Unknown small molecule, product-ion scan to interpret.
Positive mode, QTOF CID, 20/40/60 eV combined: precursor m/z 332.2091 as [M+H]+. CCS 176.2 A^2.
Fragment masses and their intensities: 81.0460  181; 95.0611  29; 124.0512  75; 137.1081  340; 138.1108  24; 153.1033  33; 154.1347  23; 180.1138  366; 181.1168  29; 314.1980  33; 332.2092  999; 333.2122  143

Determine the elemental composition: C17H25N5O2
Which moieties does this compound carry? amide, imidazole, pyrazole
SMILES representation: CC(C)Cn1ccnc1CNC(=O)C1CCOC1c1ccnn1C
